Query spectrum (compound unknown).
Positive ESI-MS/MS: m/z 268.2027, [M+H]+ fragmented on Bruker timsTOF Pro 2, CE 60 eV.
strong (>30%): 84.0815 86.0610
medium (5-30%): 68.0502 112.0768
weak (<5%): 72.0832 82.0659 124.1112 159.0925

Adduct [M+H]+ -> M = 268.2027 - 1.0073 = 267.1954 Da
For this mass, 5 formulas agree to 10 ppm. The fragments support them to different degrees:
C7H25N9S +0.2 ppm, 79%
C14H25N3O2 +2.8 ppm, 97%
C9H26ClN7 +6.0 ppm, 0%
C7H22FN9O +8.6 ppm, 79%
Result: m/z 112.0768 explained (C6H10NO+, C14H25N3O2); not explained (C7H25N9S).
Best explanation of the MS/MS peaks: C14H25N3O2 (+2.8 ppm, RDBE 4).
Interpreting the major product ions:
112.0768 C6H10NO+, loss of C8H16N2O
86.0610 C4H8NO+, loss of C10H18N2O
84.0815 C5H10N+, loss of C9H16N2O2; tetrahydropyridinium (piperidine type)
68.0502 C4H6N+, loss of C10H20N2O2
Likely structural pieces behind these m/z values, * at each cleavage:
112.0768 *C(=O)N1CCCC(*)C1
86.0610 *C1CC(O)CN1
68.0502 *N1CCCC1
Identified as 5-[3-(pyrrolidin-1-yl)piperidine-1-carbonyl]pyrrolidin-3-ol (C14H25N3O2); SMILES: O=C(C1CC(O)CN1)N1CCCC(N2CCCC2)C1
